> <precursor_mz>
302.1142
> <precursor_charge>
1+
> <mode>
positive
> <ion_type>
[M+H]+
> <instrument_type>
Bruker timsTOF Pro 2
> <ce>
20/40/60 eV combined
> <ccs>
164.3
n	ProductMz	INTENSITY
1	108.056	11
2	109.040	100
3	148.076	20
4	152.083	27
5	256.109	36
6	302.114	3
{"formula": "C15H15N3O4", "groups": "carboxylic acid; amide; benzene ring; pyrazole", "smiles": "Cn1ccc(C(=O)N2CCOc3ccccc3C2C(=O)O)n1"}
